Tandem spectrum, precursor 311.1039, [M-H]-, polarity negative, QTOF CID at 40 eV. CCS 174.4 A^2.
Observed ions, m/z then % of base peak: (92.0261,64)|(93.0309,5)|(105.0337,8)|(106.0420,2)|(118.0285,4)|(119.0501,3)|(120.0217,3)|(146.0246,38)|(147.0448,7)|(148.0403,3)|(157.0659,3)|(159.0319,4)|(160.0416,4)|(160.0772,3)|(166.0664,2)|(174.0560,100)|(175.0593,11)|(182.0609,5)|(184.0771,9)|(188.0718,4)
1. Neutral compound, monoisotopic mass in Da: 312.1110
2. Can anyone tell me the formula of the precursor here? C17H15N2O4-
3. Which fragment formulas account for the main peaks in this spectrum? 184.0771 C12H10NO-, 182.0609 C12H8NO-, 174.0560 C10H8NO2-, 160.0416 C9H6NO2-, 159.0319 C9H5NO2-, 146.0246 C8H4NO2-, 105.0337 C7H5O-, 92.0261 C6H4O-
4. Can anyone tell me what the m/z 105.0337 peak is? C7H5O-
5. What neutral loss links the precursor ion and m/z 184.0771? C5H5NO3
6. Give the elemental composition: C17H16N2O4
7. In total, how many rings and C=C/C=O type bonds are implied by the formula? 11
8. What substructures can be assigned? carboxylic acid; amide; benzene ring; pyridine
9. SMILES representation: C1(NC(=O)c2cccc(OCc3cccnc3)c2)(C(=O)O)CC1
